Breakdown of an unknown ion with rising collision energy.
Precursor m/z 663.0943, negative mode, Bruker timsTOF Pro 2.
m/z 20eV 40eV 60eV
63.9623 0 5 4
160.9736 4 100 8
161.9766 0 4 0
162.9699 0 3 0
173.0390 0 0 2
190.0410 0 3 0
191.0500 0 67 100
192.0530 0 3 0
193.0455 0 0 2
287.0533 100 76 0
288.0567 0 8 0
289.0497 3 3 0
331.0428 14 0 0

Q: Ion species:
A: [2M-H]-
Q: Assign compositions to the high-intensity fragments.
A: 331.0428 C12H15N2O5S2-; 160.9736 C5H5O2S2-
Q: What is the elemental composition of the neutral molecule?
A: C12H16N2O5S2
Q: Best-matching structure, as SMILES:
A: O=C(O)Cc1ccc(S(=O)(=O)NCC(=O)N2CCCC2)s1
